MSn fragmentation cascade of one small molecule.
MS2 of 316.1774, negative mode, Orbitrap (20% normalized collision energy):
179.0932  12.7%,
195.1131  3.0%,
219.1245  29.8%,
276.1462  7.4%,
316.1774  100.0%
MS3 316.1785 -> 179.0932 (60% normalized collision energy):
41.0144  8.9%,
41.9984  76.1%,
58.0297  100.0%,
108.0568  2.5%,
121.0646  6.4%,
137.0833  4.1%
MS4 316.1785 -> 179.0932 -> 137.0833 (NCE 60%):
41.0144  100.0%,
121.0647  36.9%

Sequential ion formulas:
C16H22N5O2- -(C8H11NO)-> C8H11N4O- -(C2H2O)-> C6H9N4-
Name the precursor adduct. [M-H]-. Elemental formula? C16H23N5O2. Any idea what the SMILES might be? O=C(CC1CCCC(=O)N1)NCc1nnc(C2CC2)n1C1CC1.
